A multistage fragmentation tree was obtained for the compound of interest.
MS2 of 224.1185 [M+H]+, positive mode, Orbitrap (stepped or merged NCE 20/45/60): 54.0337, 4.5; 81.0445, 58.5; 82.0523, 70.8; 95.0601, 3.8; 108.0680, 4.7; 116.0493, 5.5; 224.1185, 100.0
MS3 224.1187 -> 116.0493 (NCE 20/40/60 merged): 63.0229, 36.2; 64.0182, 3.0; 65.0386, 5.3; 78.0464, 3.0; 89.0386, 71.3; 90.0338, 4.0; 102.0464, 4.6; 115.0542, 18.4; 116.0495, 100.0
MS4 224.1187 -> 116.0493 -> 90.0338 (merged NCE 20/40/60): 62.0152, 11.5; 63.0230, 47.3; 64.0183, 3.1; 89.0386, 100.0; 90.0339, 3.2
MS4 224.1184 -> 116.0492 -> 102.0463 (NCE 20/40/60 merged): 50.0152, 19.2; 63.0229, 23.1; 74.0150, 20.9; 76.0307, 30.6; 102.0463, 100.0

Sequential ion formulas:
C14H14N3+ -(C6H8N2)-> C8H6N+ -(C2H2)-> C6H4N+
C14H14N3+ -(C6H8N2)-> C8H6N+ -(N)-> C8H6+
Anyone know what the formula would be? C14H13N3
Which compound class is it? Imidazopyridines
Translate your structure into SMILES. C1CCc2cncn2C1c1ccc(C#N)cc1
State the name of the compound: Fadrozole
